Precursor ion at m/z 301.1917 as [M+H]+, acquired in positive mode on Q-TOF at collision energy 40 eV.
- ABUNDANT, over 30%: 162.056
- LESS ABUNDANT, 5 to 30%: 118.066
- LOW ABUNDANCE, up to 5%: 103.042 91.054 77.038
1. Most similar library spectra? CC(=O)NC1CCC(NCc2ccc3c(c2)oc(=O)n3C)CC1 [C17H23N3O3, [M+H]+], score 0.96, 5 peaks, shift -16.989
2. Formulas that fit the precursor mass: C18H24N2O2 (+2.2 ppm), C8H22F2N8O2 (+3.5 ppm), C13H25ClN6 (+5.0 ppm), C11H21FN8O (+7.3 ppm), C13H22F2N6 (-9.9 ppm); 17 CHNOPSFCl formulas within 10 ppm
3. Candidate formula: C18H24N2O2
4. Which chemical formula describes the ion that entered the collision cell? C18H25N2O2+
5. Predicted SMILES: Cn1c(=O)oc2cc(CN3CCC4(CCCC4)CC3)ccc21
